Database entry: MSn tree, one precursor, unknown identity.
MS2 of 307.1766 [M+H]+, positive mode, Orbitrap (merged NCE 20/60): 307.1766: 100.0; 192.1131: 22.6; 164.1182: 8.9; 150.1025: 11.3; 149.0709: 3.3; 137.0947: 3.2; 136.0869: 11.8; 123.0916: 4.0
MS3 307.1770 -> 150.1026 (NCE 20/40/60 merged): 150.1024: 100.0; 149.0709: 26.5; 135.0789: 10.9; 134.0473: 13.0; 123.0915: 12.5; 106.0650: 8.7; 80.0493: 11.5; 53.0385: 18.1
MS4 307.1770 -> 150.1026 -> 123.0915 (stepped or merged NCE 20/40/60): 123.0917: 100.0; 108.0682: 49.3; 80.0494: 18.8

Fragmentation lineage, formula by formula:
C15H23N4O3+ -(C7H11NO3)-> C8H12N3+ -(CHN)-> C7H11N2+
{"formula": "C15H22N4O3", "smiles": "CCc1cc(N2CCOC(C(=O)N3CCOCC3)C2)ncn1"}
